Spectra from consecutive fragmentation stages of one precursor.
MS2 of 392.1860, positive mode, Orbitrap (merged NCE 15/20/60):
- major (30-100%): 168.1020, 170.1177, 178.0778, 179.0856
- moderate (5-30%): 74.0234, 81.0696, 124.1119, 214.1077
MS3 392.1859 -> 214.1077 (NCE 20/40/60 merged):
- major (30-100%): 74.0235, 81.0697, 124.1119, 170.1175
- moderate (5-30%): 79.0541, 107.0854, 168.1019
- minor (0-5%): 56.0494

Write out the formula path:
C24H26NO4+ -(C14H10)-> C10H16NO4+
- Anyone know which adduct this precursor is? [M+H]+
- Write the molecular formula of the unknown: C24H25NO4
- Which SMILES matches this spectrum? C12CCCCC1CC(C(=O)O)N2C(=O)OCC1c2ccccc2-c2ccccc21
